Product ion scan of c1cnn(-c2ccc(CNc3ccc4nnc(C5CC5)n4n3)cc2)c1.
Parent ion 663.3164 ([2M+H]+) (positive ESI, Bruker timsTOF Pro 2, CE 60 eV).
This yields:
157.077 0.19 C10H9N2+, 172.088 0.03 C10H10N3+, 264.121 0.02, 332.163 1.00 C18H18N7+
